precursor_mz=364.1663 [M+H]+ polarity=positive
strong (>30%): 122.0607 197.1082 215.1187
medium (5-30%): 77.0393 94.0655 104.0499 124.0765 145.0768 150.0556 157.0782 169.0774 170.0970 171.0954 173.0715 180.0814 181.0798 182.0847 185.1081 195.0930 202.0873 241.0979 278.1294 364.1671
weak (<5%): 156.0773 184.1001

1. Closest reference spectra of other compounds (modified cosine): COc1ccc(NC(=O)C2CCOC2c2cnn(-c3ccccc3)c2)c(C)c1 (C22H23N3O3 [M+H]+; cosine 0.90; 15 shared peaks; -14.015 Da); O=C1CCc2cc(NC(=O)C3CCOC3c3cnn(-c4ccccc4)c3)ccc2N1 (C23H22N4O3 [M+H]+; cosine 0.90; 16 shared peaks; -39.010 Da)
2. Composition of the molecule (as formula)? C21H21N3O3
3. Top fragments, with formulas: 278.1294 C17H16N3O+, 215.1187 C13H15N2O+, 197.1082 C13H13N2+, 182.0847 C12H10N2+, 170.0970 C12H12N+, 122.0607 C7H8NO+, 104.0499 C7H6N+, 94.0655 C6H8N+
4. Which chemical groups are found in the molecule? amide; phenol; benzene ring; pyrazole
5. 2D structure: Cc1cc(NC(=O)C2CCOC2c2cnn(-c3ccccc3)c2)ccc1O
6. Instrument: Bruker timsTOF Pro 2
7. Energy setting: 40 eV
8. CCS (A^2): 197.9
